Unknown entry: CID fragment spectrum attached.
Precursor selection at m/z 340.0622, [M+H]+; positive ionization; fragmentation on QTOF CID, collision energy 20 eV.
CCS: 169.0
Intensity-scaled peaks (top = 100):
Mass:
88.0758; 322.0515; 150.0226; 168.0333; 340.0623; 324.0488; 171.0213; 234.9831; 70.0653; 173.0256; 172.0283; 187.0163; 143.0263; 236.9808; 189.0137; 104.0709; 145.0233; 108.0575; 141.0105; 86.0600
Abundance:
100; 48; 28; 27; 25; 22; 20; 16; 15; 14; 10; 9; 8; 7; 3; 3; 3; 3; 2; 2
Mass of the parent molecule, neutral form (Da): 339.0543. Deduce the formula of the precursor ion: C12H19ClNO6S+. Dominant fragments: 322.0515 C12H17ClNO5S+; 171.0213 C8H8ClO2+; 168.0333 C4H10NO4S+; 150.0226 C4H8NO3S+; 88.0758 C4H10NO+. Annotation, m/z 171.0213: C8H8ClO2+. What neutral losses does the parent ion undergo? H2O (water) to 322.0515. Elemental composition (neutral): C12H18ClNO6S. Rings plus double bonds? 4. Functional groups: alcohol, methoxy, sulfonamide, benzene ring, aryl chloride. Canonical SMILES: COc1cc(S(=O)(=O)N(CCO)CCO)c(OC)cc1Cl. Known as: 4-chloro-N,N-bis(2-hydroxyethyl)-2,5-dimethoxybenzene-1-sulfonamide.
